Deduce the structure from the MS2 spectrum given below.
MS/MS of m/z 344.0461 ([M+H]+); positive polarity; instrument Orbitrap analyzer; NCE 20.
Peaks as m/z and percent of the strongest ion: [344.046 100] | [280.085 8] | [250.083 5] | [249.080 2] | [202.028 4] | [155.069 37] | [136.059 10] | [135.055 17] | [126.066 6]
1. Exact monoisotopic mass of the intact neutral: 343.0394
2. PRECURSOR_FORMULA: C13H15ClN3O4S+
3. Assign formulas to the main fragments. 202.028 C6H8N3O3S+, 155.069 C6H9N3O2+, 126.066 C5H8N3O+
4. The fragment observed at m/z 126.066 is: C5H8N3O+
5. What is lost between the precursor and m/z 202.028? C7H7ClO
6. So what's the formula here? C13H14ClN3O4S
7. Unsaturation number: 8
8. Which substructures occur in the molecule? methoxy; sulfonamide; benzene ring; pyrimidine; aryl chloride
9. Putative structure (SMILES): COc1ncc(NS(=O)(=O)Cc2cccc(Cl)c2)c(OC)n1
